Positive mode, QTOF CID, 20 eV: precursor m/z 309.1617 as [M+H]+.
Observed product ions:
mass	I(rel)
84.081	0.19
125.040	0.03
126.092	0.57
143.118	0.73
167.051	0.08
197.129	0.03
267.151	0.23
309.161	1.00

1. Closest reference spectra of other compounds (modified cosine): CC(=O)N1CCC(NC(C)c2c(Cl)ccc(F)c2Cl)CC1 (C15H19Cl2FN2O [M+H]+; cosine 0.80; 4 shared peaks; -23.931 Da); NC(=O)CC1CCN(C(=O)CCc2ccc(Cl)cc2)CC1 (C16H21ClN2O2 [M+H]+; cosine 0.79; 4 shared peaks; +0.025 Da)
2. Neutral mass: 308.1536
3. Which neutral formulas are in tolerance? C13H22F2N2O4 (-1.1 ppm), C16H21FN2O3 (+2.6 ppm), C9H24N8S2 (-6.9 ppm); 28 CHNOPSFCl formulas within 10 ppm
4. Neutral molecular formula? C16H21FN2O3
5. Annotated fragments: 267.151 C14H20FN2O2+; 167.051 C9H8FO2+; 143.118 C7H15N2O+; 126.092 C7H12NO+; 84.081 C5H10N+
6. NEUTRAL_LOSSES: C2H2O (ketene) to 267.151
7. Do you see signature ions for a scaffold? 84.081 = tetrahydropyridinium (piperidine type)
8. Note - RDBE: 7
9. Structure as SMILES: CC(=O)N1CCC(NC(=O)CCOc2ccc(F)cc2)CC1
